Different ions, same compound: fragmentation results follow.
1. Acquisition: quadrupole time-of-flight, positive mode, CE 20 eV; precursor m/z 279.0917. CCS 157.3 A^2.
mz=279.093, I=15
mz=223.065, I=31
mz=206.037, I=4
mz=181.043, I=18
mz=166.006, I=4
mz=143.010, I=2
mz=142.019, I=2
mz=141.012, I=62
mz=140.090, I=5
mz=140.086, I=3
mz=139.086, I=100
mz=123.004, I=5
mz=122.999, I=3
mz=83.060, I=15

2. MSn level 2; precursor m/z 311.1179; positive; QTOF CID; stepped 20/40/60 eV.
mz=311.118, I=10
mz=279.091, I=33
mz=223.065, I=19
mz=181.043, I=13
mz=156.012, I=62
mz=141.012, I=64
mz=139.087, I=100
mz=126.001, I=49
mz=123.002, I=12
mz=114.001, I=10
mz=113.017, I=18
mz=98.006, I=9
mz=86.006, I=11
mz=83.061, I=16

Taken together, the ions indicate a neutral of 310.1106 from 279.0917 as [M+H-CH3OH]+, 310.1106 from 311.1179 as [M+H]+.
1. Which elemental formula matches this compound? C13H18N4O3S
2. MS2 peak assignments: from the [M+H-CH3OH]+ precursor, 223.065 C9H11N4OS+, 181.043 C8H9N2OS+, 141.012 C5H5N2OS+, 139.086 C7H11N2O+, 83.060 C4H7N2+
3. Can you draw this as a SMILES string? CCc1nc(C(C)(C)NC(=O)c2scnc2COC)no1
